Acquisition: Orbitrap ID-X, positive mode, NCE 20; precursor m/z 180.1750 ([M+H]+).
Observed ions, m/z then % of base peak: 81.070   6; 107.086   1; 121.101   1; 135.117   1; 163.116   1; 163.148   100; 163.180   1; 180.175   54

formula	C12H21N
fragments	163.148 C12H19+; 81.070 C6H9+
class	Organic nitrogen compounds > Organonitrogen compounds > Amines
smiles	CC(N)C12CC3CC(CC(C3)C1)C2
name	rimantadine
